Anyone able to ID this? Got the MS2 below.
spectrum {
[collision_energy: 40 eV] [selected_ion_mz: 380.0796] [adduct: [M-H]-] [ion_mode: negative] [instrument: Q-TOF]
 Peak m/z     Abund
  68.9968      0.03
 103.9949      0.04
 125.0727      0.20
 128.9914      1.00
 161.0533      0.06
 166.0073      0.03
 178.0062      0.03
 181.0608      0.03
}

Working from [M-H]-: M = 380.0796 + 1.0073 = 381.0869 Da.
Entry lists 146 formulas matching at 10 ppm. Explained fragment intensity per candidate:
C15H16ClF4N3O2 +0.4 ppm, 100%
C10H16FN7O6S +0.5 ppm, 100%
C16H14F3N5OS -0.6 ppm, 100%
C13H12F5N5O3 +2.2 ppm, 100%
The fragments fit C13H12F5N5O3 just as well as C15H16ClF4N3O2, but the true formula is C15H16ClF4N3O2 (+0.4 ppm, RDBE 7).
Product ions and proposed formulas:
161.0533 C6H7F2N2O-, loss of C9H8ClF2NO
128.9914 C6H3ClF-, loss of C9H12F3N3O2
103.9949 C3F2NO-, loss of C12H15ClF2N2O
Explained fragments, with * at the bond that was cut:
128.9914 *c1cc(Cl)ccc1F
The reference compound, C(F)(F)(F)CNC(=O)CN1CCN(C(=O)c2cc(Cl)ccc2F)CC1, has the formula C15H16ClF4N3O2.
